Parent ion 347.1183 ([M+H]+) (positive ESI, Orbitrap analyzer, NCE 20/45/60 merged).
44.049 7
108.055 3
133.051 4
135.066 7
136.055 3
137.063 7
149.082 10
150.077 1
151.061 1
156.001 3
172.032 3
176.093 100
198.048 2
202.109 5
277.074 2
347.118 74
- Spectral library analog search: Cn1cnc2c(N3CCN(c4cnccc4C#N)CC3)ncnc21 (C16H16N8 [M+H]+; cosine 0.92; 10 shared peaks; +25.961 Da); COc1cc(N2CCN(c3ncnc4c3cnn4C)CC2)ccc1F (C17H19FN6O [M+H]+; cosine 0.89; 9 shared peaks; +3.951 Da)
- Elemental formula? C16H16ClFN6
- Top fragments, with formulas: 202.109 C10H12N5+; 176.093 C8H10N5+; 135.066 C6H7N4+; 133.051 C6H5N4+; 44.049 C2H6N+
- Groups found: aniline nitrogen, benzene ring, piperazine, imidazole, pyrimidine, aryl fluoride, aryl chloride
- Propose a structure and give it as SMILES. Cn1cnc2c(N3CCN(c4ccc(F)c(Cl)c4)CC3)ncnc21
